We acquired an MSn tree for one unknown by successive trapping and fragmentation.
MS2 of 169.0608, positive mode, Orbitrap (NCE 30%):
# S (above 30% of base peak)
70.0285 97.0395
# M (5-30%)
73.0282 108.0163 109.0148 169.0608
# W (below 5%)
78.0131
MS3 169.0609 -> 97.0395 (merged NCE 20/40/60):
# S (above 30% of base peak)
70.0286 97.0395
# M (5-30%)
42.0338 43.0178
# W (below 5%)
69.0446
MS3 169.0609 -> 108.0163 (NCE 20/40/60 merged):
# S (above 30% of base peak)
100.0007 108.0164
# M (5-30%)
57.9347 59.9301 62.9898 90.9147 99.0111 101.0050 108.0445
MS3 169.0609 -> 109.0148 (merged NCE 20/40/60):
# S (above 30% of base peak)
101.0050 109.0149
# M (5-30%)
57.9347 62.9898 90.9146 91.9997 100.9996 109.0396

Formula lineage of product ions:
C7H9N2O3+ -(C3H4O2)-> C4H5N2O+
Precursor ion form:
[M+H]+
Deduce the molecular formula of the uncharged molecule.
C7H8N2O3
Give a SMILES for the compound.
n1ccc(=O)n(CCC(=O)O)c1
